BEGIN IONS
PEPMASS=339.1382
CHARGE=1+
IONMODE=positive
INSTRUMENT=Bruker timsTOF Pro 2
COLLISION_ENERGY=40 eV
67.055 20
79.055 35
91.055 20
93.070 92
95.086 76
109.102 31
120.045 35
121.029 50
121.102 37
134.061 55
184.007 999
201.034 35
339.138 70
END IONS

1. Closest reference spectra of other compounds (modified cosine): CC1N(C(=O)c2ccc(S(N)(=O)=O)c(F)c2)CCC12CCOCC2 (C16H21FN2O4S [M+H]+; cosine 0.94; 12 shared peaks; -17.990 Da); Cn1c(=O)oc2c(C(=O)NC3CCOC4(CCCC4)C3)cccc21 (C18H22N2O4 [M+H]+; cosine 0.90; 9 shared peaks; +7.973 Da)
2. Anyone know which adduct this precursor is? [M+H]+
3. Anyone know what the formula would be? C16H22N2O4S
4. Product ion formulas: 184.007 C7H6NO3S+; 134.061 C8H8NO+; 121.102 C9H13+; 95.086 C7H11+; 93.070 C7H9+
5. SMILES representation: CC1N(C(=O)c2ccc(S(N)(=O)=O)cc2)CCC12CCOCC2
